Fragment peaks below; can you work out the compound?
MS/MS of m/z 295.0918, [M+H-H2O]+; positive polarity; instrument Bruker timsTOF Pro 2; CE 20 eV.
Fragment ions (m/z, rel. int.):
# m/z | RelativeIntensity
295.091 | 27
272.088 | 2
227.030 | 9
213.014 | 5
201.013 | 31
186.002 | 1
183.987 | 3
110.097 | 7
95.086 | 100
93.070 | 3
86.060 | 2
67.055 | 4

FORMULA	C14H17FN2O3S
GROUPS	alcohol; nitrile; sulfonamide; benzene ring; aryl fluoride
SMILES	CC1(CO)CCCC1NS(=O)(=O)c1cccc(F)c1C#N
